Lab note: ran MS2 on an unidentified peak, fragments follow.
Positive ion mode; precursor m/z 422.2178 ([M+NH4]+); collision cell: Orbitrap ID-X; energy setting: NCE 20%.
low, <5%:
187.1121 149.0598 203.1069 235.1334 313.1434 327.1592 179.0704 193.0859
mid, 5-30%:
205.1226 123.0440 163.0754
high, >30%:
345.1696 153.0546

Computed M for [M+NH4]+: 422.2178 - 18.0338 = 404.1840
With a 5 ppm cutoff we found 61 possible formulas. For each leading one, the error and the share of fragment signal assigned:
C13H30F2N6O2S2 0.0 ppm, 77%
C15H28N6O5S -0.5 ppm, 96%
C22H28O7 +1.2 ppm, 98%
C20H30F2O4S +1.7 ppm, 96%
C17H29ClN4O5 +3.3 ppm, 80%
Record: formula C22H28O7; mass accuracy +1.2 ppm; RDBE 9; chosen by fragment support.
Explaining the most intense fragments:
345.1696 C20H25O5+, loss of C2H7NO2
205.1226 C13H17O2+, loss of C9H15NO5
187.1121 C13H15O+, loss of C9H17NO6
163.0754 C10H11O2+, loss of C12H21NO5
153.0546 C8H9O3+, loss of C14H23NO4
123.0440 C7H7O2+, loss of C15H25NO5
These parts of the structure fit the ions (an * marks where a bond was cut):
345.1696 *C(CCCCc1ccc(O)c(O)c1)CCc1cc(O)c(O)c(OC)c1
205.1226 *CCC(*)CCCCc1ccc(O)c(O)c1
163.0754 *CCCCc1ccc(O)c(O)c1
153.0546 *Cc1cc(O)c(O)c(OC)c1
Assigned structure c1cc(O)c(O)cc1CCCCC(CCc1cc(O)c(O)c(OC)c1)OC(C)=O; molecular formula C22H28O7.
